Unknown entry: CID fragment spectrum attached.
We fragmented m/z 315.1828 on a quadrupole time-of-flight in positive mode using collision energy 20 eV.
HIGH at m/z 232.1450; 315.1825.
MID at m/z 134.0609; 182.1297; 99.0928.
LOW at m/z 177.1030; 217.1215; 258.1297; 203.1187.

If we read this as [M+H]+, the neutral should be 315.1828 - 1.0073 = 314.1755 Da.
Taking C17H22N4O2 from the 26 candidates at 10 ppm (+4.0 ppm error, RDBE 9).
So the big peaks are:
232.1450 C13H18N3O+, loss of C4H5NO
182.1297 C9H16N3O+, loss of C8H7NO
177.1030 C10H13N2O+, loss of C7H10N2O
134.0609 C8H8NO+, loss of C9H15N3O
99.0928 C5H11N2+, loss of C12H12N2O2
Assign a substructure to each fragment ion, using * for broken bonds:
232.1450 *CN1CCN(C(=O)Cc2ccc(C)nc2)CC1
182.1297 *N1CCN(Cc2cc(C)on2)CC1
134.0609 *C(=O)Cc1ccc(C)nc1
99.0928 *CN1CCN(*)CC1
Confirmed: Cc1ccc(CC(=O)N2CCN(Cc3cc(C)on3)CC2)cn1 (C17H22N4O2).
